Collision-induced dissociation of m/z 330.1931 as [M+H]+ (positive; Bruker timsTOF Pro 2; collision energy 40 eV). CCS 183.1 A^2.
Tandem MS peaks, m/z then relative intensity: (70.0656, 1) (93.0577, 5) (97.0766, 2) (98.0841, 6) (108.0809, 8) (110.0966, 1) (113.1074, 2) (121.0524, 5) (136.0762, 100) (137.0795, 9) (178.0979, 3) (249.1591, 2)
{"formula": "C17H23N5O2", "smiles": "Cn1ccc(C(=O)NC2CCC(=O)NC2c2ccnn2C)c1CC"}
